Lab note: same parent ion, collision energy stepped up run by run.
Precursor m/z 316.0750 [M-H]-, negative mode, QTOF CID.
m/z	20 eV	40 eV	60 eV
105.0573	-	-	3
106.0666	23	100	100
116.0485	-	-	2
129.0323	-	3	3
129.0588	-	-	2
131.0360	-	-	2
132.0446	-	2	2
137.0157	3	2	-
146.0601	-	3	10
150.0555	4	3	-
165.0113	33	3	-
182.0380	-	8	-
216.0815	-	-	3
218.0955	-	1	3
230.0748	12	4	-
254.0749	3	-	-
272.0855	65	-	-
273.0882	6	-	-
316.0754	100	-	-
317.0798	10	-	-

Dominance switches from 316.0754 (C17H15ClNO3-) to 106.0666 (C7H8N-) across the collision energy range.
Q: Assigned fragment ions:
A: 272.0855 C16H15ClNO-, 230.0748 C14H13ClN-, 165.0113 C9H6ClO-, 146.0601 C9H8NO-, 106.0666 C7H8N-
Q: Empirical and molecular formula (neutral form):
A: C17H16ClNO3
Q: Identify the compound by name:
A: 3-[3-(3-chlorophenyl)propanamido]-4-methylbenzoic acid
Q: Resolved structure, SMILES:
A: c1(CCC(=O)Nc2cc(C(=O)O)ccc2C)cccc(Cl)c1
